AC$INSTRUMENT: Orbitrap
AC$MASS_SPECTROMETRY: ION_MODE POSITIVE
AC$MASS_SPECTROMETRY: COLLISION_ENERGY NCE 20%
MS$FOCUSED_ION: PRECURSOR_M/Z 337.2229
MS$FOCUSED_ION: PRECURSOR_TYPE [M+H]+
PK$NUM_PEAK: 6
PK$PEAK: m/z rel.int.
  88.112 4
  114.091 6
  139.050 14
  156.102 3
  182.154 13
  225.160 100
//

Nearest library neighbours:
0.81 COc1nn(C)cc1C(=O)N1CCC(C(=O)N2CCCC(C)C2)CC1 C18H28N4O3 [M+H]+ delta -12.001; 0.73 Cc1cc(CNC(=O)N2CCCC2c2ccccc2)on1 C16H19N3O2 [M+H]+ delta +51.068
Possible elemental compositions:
C12H29ClN8O (+1.0 ppm), C11H29N8O2P (+1.5 ppm), C17H28N4O3 (-1.5 ppm), C16H32O7 (+2.4 ppm), C17H31ClF2N2 (+3.7 ppm); 10 CHNOPSFCl formulas within 5 ppm
Elemental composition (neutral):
C17H28N4O3
Annotation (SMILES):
CCCCN(C)C(=O)C1CCN(C(=O)c2cn(C)c(=O)n2C)CC1
